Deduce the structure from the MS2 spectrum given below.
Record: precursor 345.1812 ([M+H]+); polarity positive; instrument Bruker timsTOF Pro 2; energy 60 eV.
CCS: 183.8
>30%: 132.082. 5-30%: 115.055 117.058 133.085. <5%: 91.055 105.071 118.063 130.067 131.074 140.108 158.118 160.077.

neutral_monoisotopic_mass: 344.1736
Report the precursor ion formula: C19H25N2O4+
Give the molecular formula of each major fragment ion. 160.077 C10H10NO+; 132.082 C9H10N+; 130.067 C9H8N+; 117.058 C8H7N+; 115.055 C9H7+
m/z 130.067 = C9H8N+
Which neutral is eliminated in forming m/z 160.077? C9H15NO3
Neutral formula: C19H24N2O4
Compute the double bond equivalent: 9
Functional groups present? carboxylic acid, amide, lactam, benzene ring, piperidine
Best-matching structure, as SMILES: C1CN(C(=O)CN2C(=O)CCc3ccccc32)CCC1CCC(=O)O
